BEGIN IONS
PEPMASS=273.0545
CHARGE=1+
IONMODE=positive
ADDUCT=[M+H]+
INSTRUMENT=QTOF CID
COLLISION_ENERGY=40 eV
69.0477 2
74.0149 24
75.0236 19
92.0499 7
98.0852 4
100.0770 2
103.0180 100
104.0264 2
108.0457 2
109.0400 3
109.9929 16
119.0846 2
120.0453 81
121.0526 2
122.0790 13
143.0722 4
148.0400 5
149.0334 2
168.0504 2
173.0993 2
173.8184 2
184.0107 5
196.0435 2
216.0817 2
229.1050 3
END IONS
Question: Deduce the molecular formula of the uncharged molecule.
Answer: C10H12N2O5S
Question: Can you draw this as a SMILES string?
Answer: OC(=O)CCNS(=O)(=O)c1ccc(C(N)=O)cc1
Question: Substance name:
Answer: 3-(4-carbamoylbenzenesulfonamido)propanoic acid
